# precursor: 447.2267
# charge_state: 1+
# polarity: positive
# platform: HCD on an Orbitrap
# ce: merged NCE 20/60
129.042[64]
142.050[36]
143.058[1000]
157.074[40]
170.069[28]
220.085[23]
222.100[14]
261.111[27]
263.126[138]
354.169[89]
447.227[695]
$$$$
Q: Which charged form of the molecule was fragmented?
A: [M+Na]+
Q: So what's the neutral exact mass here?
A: 424.2375
Q: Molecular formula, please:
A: C26H28N6
Q: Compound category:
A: Pyridines and derivatives / 2-pyridylmethylamines
Q: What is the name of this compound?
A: TPEN
Q: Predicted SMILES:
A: c1ccc(CN(CCN(Cc2ccccn2)Cc2ccccn2)Cc2ccccn2)nc1
